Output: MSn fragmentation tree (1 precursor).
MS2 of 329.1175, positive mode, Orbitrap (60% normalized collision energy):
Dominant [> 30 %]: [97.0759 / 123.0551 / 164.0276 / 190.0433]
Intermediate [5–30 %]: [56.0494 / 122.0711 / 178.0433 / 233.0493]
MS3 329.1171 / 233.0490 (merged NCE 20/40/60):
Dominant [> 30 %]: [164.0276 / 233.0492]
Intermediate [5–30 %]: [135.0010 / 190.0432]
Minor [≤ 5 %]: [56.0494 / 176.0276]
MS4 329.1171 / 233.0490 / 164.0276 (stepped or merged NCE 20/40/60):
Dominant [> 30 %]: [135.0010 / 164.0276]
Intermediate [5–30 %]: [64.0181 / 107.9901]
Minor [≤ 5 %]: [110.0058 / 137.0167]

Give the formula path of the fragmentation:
C15H17N6OS+, minus C5H8N2 gives C10H9N4OS+, minus C3H3NO gives C7H6N3S+
1. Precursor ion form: [M+H]+
2. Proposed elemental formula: C15H16N6OS
3. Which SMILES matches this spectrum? Cc1cc(C(=O)NC2CN(c3ncnc4ccsc34)C2)n(C)n1
